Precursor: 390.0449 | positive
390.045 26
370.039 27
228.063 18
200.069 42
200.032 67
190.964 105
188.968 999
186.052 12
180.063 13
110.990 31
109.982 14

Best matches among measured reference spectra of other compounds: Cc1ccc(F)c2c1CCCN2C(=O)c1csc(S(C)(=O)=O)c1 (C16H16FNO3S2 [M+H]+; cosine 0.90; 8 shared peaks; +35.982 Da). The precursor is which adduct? [M+H]+. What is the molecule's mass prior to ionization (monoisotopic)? 389.0367. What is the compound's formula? C16H14F3NO3S2. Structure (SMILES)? CS(=O)(=O)c1cc(C(=O)N2CCCc3c2cccc3C(F)(F)F)cs1. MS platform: Bruker timsTOF Pro 2. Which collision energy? 40 eV. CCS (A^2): 181.1.
